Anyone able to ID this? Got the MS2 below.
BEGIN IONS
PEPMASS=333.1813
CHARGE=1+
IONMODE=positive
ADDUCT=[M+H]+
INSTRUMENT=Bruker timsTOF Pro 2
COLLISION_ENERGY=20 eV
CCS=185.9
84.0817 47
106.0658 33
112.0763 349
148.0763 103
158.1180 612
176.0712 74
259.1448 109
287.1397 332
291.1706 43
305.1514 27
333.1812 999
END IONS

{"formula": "C18H24N2O4", "smiles": "C1C(C(=O)OCC)CCCN1C(=O)Cc1ccc(NC(C)=O)cc1"}
